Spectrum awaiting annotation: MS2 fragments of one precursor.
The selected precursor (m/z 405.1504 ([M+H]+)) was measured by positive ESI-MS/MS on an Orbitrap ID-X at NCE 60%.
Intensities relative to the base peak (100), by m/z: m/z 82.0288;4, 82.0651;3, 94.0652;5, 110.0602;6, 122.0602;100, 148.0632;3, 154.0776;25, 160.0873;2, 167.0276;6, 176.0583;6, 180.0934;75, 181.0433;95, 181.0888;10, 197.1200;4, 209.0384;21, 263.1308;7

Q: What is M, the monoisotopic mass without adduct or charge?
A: 404.1431
Q: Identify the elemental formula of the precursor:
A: C18H22FN6O2S+
Q: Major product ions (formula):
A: 181.0433 C8H9N2OS+; 180.0934 C9H11FN3+; 122.0602 C7H8NO+
Q: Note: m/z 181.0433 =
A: C8H9N2OS+
Q: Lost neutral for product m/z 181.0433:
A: C10H13FN4O
Q: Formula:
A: C18H21FN6O2S
Q: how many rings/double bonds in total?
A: 11
Q: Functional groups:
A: amide; thioether; piperazine; pyrimidine; aryl fluoride
Q: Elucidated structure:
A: Cc1ncnc(N2CCN(C(=O)CC3CSc4ncc(C)c(=O)n43)CC2)c1F
